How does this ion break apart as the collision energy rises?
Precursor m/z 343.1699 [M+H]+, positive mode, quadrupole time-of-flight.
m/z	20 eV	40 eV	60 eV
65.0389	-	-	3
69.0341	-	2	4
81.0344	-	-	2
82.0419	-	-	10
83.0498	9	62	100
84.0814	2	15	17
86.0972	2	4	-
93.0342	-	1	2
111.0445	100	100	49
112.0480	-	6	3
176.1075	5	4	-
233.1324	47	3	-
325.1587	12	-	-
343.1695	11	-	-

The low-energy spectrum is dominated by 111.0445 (C6H7O2+), the high-energy spectrum by 83.0498 (C5H7O+).
Fragments: 325.1587 C16H25N2O3S+; 233.1324 C10H21N2O2S+; 111.0445 C6H7O2+; 84.0814 C5H10N+; 83.0498 C5H7O+; 82.0419 C5H6O+
Formula: C16H26N2O4S
Smiles: C1(S(=O)(=O)NC2CCCC2)CCCN(Cc2ccc(CO)o2)C1
